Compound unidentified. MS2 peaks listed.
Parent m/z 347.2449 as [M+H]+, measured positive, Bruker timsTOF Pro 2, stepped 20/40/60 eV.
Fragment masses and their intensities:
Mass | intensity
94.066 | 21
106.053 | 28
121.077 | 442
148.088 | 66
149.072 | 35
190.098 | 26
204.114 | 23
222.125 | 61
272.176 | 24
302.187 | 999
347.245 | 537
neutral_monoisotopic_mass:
346.2369
Elemental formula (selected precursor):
C19H31N4O2+
Main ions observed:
302.187 C17H24N3O2+; 222.125 C11H16N3O2+; 149.072 C8H9N2O+; 148.088 C8H10N3+; 121.077 C7H9N2+
Give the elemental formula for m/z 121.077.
C7H9N2+
Parent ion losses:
C2H7N (dimethylamine or ethylamine) to 302.187
Deduce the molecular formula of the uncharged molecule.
C19H30N4O2
Degree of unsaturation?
7
Key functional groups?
amide, tertiary amine, aniline nitrogen, pyridine, morpholine
What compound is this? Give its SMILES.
c1(C(=O)N2CC3(CCCC3)OCC2CN(C)C)cc(N(C)C)ccn1
Compound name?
2-{8-[(dimethylamino)methyl]-6-oxa-9-azaspiro[4.5]decane-9-carbonyl}-N,N-dimethylpyridin-4-amine
